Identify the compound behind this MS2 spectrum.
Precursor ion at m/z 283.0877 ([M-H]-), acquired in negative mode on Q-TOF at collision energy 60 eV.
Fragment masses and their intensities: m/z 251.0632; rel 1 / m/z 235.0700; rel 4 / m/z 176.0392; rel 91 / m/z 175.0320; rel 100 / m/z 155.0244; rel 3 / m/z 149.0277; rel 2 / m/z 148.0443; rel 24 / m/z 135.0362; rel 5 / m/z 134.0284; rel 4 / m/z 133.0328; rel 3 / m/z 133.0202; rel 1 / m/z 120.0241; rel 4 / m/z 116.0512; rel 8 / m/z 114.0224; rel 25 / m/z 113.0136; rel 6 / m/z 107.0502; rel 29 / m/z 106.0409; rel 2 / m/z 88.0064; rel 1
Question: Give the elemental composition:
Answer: C16H13FN2O2
Question: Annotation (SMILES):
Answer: Cc1ccccc1OCc1nc2cc(F)ccc2c(=O)[nH]1
